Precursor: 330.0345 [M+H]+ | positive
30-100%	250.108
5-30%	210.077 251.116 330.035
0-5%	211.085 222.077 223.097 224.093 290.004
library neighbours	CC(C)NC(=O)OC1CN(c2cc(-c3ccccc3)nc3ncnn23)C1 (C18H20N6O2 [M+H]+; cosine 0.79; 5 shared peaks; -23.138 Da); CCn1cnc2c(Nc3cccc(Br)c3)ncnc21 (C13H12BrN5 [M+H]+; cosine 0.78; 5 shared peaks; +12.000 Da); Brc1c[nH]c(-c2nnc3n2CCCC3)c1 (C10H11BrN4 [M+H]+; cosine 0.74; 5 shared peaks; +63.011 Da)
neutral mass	329.0276
formula	C14H12BrN5
neutral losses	Br (a bromine radical) to 251.116; BrH (hydrogen bromide) to 250.108
rdbe	11
smiles	Brc1ccccc1Nc1ncnc2c1ncn2C1CC1
instrument	Orbitrap ID-X
collision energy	45% (normalized)
